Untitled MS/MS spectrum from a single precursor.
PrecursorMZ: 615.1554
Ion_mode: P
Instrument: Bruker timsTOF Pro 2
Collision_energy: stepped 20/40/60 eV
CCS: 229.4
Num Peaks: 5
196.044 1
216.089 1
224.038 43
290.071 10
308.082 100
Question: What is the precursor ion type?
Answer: [2M+H]+
Question: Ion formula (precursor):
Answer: C24H27N10O6S2+
Question: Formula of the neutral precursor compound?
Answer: C12H13N5O3S
Question: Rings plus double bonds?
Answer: 9
Question: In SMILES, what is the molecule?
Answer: O=C(Nc1nnc[nH]1)c1cccc(N2CCCS2(=O)=O)c1
